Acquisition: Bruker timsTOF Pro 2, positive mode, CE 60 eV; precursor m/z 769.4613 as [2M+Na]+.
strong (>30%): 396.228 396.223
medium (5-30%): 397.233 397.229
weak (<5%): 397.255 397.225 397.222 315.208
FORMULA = C21H31N3O3
